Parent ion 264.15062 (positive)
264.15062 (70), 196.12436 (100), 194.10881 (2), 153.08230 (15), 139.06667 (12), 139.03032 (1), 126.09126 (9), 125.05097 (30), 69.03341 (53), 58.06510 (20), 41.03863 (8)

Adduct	[M+H]+
Formula	C14H18FN3O
Precursor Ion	C14H19FN3O+
Smiles	c1ccc(F)nc1N1CCCN(C(=O)C2CC2)CC1
Instrument	Orbitrap ID-X
Collision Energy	merged NCE 20/30/60
